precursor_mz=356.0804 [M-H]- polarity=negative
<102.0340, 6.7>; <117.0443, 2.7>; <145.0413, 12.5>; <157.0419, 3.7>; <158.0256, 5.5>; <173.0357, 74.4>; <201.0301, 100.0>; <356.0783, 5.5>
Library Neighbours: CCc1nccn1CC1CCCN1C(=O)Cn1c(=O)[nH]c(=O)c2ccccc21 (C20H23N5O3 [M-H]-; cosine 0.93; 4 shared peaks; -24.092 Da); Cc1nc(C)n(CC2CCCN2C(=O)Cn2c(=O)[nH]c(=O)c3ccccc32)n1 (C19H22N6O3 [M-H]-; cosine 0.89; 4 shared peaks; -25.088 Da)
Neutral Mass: 357.0880
Candidate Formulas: C18H16ClN3O3 (-1.0 ppm), C15H23Cl2F2NS (-5.5 ppm), C16H12F5N3O (-6.7 ppm); 99 CHNOPSFCl formulas within 10 ppm
Formula: C18H16ClN3O3
Smiles: CN(Cc1ccc(Cl)cc1)C(=O)Cn1c(=O)[nH]c(=O)c2ccccc21
Instrument: Bruker timsTOF Pro 2
Collision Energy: 40 eV
Ccs: 259.0
